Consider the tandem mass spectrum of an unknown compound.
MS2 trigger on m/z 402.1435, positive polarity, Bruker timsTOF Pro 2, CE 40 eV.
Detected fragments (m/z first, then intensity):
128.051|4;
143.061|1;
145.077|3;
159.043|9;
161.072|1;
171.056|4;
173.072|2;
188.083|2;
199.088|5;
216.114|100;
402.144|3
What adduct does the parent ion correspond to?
[M+H]+
Anyone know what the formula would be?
C21H18F3N3O2
Q: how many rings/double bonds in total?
13
Which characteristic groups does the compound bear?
amide; benzene ring; pyridine; trifluoromethyl
2D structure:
CCNC(=O)c1cc(NC(=O)Cc2ccc(C(F)(F)F)cc2)nc2ccccc12
